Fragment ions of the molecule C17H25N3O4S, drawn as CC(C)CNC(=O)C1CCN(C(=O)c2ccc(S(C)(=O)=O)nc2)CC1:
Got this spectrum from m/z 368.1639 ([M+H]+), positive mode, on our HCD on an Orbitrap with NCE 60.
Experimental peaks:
57.0696 [95] C4H9+
74.0961 [48] C4H12N+
82.0648 [61] C5H8N+
84.0805 [24] C5H10N+
94.0284 [40]
112.0390 [22]
112.0754 [55] C6H10NO+
122.0234 [999]
168.1384 [21] C10H18NO+
184.0063 [237] C7H6NO3S+
186.0221 [36] C7H8NO3S+
213.0332 [29]
